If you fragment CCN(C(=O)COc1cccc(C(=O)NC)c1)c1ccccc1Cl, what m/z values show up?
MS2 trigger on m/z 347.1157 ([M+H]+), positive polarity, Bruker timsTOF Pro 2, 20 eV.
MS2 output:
- HIGH (above 30% of base peak): 316.0741 [C17H15ClNO3+]
- MID (5-30%): 164.0710 [C9H10NO2+],168.0578 [C9H11ClN+],347.1157 [C18H20ClN2O3+]
